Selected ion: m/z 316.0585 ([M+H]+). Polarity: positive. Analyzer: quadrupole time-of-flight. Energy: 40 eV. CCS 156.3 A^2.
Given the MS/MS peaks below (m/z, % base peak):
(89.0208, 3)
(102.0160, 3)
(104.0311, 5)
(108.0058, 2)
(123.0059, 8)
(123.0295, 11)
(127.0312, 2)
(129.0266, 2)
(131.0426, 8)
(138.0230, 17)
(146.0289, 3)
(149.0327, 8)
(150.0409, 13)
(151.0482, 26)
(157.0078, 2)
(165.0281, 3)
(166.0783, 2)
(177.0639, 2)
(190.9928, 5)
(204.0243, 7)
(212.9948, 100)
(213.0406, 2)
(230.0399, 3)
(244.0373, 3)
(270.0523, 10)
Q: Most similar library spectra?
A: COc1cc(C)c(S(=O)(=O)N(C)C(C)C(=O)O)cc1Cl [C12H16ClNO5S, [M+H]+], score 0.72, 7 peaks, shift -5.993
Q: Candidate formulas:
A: C14H18ClNOS2 (-1.9 ppm), C8H15Cl2N5O4 (+3.5 ppm), C9H12F3N3O4S (+3.7 ppm), C11H13N3O6S (-4.1 ppm); 74 CHNOPSFCl formulas within 10 ppm
Q: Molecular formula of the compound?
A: C9H12F3N3O4S
Q: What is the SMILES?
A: CC(C(=O)O)N(C)S(=O)(=O)c1c(C(F)(F)F)cnn1C
Q: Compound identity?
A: 2-[N-methyl-1-methyl-4-(trifluoromethyl)-1H-pyrazole-5-sulfonamido]propanoic acid
